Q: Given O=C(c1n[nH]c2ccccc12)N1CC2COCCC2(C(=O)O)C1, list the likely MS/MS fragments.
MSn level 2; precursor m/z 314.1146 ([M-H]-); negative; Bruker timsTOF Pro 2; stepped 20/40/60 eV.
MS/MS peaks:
30-100%: 314.1153 [C16H16N3O4-] 117.0458 [C7H5N2-] 270.1250 [C15H16N3O2-]
5-30%: 170.0822 [C8H12NO3-]
0-5%: 160.0515 [C8H6N3O-] 240.1135 [C14H14N3O-] 116.0267
